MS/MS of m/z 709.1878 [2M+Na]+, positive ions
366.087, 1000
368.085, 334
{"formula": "C16H19ClFNO4", "instrument": "Bruker timsTOF Pro 2", "collision_energy": "40 eV", "ccs": "268.8"}
